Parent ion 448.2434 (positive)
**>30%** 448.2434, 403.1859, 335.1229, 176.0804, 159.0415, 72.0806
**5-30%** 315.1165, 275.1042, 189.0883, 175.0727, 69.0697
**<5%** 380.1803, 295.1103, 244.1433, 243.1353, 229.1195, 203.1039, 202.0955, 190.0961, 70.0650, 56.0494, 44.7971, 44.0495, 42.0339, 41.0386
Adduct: [M+H]+
Neutral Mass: 447.2358
Formula: C22H28F3N7
Groups: tertiary amine; benzene ring; imidazole; pyrimidine; trifluoromethyl
Smiles: CC(C1CC1)n1cnc2c(NCc3cccc(C(F)(F)F)c3)nc(NCCN(C)C)nc21
Instrument: Orbitrap ID-X
Collision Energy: merged NCE 20/30/60
